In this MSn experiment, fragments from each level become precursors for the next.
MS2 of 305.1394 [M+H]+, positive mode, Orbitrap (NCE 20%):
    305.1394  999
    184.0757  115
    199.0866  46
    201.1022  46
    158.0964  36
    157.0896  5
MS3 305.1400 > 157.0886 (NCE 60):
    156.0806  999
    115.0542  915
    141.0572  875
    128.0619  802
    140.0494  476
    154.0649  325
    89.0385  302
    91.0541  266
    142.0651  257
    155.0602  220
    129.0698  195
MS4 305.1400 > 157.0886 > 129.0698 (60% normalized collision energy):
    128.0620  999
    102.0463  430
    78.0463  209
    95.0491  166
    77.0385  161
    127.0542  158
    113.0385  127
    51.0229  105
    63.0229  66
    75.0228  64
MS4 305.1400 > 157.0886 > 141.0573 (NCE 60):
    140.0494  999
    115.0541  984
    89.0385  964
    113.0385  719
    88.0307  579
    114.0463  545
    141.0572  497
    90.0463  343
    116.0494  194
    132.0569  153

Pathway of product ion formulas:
C18H17N4O+ -(C7H6N3O)-> C11H11N+ -(CH2N)-> C10H9+
C18H17N4O+ -(C7H6N3O)-> C11H11N+ -(CH4)-> C10H7N+
Q: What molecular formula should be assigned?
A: C18H16N4O
Q: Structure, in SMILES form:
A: Cc1ccc2nc(C)c(C(=O)NN=Cc3cccnc3)cc2c1
